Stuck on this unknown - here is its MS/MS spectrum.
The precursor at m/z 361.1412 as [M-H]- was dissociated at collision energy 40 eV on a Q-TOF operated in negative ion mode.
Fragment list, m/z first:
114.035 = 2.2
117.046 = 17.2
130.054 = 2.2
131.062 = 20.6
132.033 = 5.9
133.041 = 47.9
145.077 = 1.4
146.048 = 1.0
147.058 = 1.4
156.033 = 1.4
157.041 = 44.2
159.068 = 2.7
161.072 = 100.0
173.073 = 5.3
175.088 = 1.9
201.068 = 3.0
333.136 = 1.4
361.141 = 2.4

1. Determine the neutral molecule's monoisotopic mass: 362.1491
2. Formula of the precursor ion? C19H17N6O2-
3. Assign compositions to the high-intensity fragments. 161.072 C9H9N2O-, 157.041 C9H5N2O-, 133.041 C7H5N2O-, 131.062 C8H7N2-, 117.046 C7H5N2-
4. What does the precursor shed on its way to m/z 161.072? C10H8N4O
5. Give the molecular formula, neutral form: C19H18N6O2
6. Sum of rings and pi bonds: 14
7. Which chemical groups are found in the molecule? amide; benzene ring; imidazole
8. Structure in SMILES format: CCn1c(=O)n(CC(=O)Nc2cccc(-n3ccnn3)c2)c2ccccc21
